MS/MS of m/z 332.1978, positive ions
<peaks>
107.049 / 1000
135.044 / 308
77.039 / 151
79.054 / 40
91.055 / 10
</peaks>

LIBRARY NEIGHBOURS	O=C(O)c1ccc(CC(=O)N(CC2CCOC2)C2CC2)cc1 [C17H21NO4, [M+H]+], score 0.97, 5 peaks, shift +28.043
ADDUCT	[M+H]+
NEUTRAL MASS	331.1896
CANDIDATE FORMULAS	C18H25N3O3 (+2.8 ppm), C15H29ClF3NO (+4.7 ppm), C11H22FN9O2 (+7.5 ppm), C18H28ClF2N (+8.1 ppm), C23H25NO (-9.3 ppm); 23 CHNOPSFCl formulas within 10 ppm
FORMULA	C18H25N3O3
FRAGMENTS	135.044 C8H7O2+, 107.049 C7H7O+, 77.039 C6H5+
DIAGNOSTIC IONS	77.039 = phenyl
NAME	tert-butyl 4-{[(5-tert-butyl-1,3,4-oxadiazol-2-yl)amino]methyl}benzoate
SMILES	c1cc(CNc2nnc(C(C)(C)C)o2)ccc1C(=O)OC(C)(C)C
INSTRUMENT	Bruker timsTOF Pro 2
COLLISION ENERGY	60 eV
CCS	193.5
